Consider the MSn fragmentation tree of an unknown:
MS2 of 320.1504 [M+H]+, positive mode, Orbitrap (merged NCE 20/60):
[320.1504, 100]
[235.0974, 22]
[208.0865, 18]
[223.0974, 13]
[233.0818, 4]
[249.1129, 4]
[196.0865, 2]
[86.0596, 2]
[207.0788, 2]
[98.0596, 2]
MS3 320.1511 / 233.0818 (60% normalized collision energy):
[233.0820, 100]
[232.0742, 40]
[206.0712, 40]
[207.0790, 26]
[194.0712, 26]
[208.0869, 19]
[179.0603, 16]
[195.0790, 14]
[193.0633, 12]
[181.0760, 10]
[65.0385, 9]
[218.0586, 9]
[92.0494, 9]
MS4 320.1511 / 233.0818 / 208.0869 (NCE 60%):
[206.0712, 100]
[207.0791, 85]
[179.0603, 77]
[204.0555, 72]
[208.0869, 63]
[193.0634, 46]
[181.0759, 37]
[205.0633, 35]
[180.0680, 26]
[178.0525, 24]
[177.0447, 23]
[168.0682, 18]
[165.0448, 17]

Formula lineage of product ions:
C18H18N5O+, minus C4H9NO gives C14H9N4+
What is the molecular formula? C18H17N5O. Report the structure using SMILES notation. Cc1cc(N=CN2CCOCC2)n2c(nc3ccccc32)c1C#N. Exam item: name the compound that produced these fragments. 3-methyl-1-[(4-morpholinylmethylene)amino]pyrido[1,2-a]benzimidazole-4-carbonitrile.
